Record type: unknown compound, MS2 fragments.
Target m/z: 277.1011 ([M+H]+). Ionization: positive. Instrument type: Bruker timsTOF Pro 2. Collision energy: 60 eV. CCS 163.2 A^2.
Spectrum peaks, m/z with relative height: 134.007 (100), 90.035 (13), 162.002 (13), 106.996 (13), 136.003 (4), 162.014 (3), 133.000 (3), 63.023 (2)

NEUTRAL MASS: 276.0932
PRECURSOR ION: C14H17N2O2S+
FORMULA: C14H16N2O2S
SMILES: COC1CCN(C(=O)c2ccc3ncsc3c2)CC1
NAME: 6-(4-methoxypiperidine-1-carbonyl)-1,3-benzothiazole
